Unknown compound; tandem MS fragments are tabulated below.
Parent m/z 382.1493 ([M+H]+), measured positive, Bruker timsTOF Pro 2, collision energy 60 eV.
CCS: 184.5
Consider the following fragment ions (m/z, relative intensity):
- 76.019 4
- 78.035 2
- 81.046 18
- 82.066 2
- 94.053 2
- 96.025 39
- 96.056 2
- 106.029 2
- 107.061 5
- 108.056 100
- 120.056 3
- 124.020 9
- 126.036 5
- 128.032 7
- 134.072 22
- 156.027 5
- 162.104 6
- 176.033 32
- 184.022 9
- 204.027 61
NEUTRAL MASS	381.1413
PRECURSOR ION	C17H19F3N5O2+
FRAGMENTS	204.027 C8H5F3NO2+, 184.022 C8H4F2NO2+, 176.033 C7H5F3NO+
FORMULA	C17H18F3N5O2
RDBE	10
GROUPS	amide, aniline nitrogen, pyridine, piperidine, trifluoromethyl
SMILES	N(C(=O)c1cccnc1OCC(F)(F)F)C1CCN(c2cccnn2)CC1
